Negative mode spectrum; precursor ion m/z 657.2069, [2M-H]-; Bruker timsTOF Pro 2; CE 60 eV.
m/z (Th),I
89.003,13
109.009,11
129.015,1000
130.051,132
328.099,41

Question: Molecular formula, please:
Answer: C15H17F2NO5
Question: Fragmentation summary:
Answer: 130.051 C5H8NO3-
Question: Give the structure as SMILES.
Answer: O=C(O)C1COCCN1C(=O)CCCOc1ccc(F)cc1F
